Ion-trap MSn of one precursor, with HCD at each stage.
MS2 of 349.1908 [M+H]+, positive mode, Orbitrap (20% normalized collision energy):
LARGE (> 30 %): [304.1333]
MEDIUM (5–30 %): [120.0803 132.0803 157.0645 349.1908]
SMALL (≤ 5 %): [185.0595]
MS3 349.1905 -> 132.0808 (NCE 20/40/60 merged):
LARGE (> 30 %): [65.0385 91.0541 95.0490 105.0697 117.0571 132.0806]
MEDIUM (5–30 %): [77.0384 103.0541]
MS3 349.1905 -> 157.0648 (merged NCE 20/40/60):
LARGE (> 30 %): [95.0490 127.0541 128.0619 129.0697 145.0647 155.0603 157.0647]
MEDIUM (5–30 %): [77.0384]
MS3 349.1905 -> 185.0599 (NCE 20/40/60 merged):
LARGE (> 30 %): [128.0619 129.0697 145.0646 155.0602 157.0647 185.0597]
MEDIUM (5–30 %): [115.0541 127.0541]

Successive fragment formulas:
C22H25N2O2+ -(C13H15NO2)-> C9H10N+
C22H25N2O2+ -(C11H16N2O)-> C11H9O+
C22H25N2O2+ -(C10H16N2)-> C12H9O2+
Provide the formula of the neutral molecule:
C22H24N2O2
Which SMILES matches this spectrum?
CN(C)C(CNC(=O)COc1ccc2ccccc2c1)c1ccccc1
